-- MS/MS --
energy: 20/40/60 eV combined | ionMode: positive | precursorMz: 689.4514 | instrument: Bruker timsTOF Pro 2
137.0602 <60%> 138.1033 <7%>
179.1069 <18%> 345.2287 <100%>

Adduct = [2M+H]+
Neutral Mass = 344.2212
Formula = C19H28N4O2
Name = {[3-methoxy-4-(propan-2-yloxy)phenyl]methyl}({5H,6H,7H,8H,9H-[1,2,4]triazolo[4,3-a]azepin-3-yl}methyl)amine
Smiles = COc1cc(CNCc2nnc3n2CCCCC3)ccc1OC(C)C
